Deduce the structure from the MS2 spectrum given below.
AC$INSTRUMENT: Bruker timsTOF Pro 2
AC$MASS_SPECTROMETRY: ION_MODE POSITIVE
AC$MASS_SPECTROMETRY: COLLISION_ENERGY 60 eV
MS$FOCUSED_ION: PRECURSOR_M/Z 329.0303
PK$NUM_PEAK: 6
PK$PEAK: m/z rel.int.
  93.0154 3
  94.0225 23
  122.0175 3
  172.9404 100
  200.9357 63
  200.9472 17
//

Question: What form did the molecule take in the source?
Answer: [M+H]+
Question: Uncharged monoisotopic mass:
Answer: 328.0223
Question: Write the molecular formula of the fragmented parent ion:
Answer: C13H15BrFN2O2+
Question: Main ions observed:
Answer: 200.9357 C7H3BrFO+, 172.9404 C6H3BrF+, 122.0175 C7H3FO+, 94.0225 C6H3F+, 93.0154 C6H2F+
Question: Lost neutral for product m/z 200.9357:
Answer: C6H12N2O
Question: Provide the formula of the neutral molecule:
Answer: C13H14BrFN2O2
Question: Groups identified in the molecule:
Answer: amide, benzene ring, pyrrolidine, aryl fluoride, aryl bromide
Question: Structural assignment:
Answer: O=C(N)C1CN(C(=O)c2cc(Br)ccc2F)CC1C
